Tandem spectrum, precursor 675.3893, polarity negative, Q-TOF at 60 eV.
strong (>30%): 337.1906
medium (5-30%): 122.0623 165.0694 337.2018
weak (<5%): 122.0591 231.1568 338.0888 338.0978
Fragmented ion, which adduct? [2M-H]-. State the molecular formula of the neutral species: C21H26N2O2. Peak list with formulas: 337.1906 C21H25N2O2-; 122.0623 C7H8NO-. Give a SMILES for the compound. CC1(C)CCc2ccccc2C(NC(=O)CCc2ccc(=O)[nH]c2)C1.
